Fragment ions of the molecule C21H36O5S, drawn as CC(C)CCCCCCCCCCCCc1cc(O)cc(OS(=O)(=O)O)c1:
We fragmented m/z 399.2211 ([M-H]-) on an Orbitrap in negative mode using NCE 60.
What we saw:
m/z 201.9935 intensité 1000 C7H6O5S-
m/z 79.9571 intensité 408 O3S-
m/z 319.2622 intensité 338 C21H35O2-
m/z 399.2191 intensité 322 C21H35O5S-
m/z 215.0013 intensité 246 C8H7O5S-
m/z 277.2528 intensité 104 C19H33O-
